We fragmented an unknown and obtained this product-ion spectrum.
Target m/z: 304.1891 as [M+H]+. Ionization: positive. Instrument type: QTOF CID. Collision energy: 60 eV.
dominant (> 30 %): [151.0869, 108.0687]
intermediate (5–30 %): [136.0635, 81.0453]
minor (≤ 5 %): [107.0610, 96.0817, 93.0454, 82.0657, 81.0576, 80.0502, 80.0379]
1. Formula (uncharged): C14H21N7O
2. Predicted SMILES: C1(n2nnnc2C(C)NC(=O)c2cc(C(C)C)n(C)n2)CC1
